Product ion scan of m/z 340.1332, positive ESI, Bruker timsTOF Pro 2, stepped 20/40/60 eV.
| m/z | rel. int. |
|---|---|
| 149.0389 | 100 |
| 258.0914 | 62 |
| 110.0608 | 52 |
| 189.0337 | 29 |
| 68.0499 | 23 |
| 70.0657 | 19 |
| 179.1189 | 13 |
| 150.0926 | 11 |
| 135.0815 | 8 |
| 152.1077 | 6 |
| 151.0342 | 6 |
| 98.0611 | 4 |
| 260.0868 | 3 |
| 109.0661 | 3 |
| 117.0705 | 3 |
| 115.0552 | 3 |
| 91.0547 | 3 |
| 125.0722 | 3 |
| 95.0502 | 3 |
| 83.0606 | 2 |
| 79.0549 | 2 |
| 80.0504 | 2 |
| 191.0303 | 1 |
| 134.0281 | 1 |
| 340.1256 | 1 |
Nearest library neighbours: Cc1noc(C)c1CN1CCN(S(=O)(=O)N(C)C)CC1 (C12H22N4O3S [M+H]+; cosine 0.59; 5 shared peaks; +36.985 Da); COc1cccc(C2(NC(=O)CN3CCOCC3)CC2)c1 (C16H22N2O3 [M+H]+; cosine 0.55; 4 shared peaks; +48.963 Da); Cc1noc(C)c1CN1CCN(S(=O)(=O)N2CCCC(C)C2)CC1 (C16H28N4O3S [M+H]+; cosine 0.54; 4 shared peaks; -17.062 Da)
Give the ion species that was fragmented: [M+H]+
Formulas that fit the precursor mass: C15H21N3O4S (+1.9 ppm), C16H17N7S (-2.0 ppm), C11H23ClN5O3P (+9.5 ppm); 59 CHNOPSFCl formulas within 10 ppm
So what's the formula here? C15H21N3O4S
Calculate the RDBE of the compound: 7
Which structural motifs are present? sulfonamide; pyrrolidine; furan
Canonical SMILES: Cc1ccc(C2CCCN2S(=O)(=O)NCc2c(C)noc2C)o1
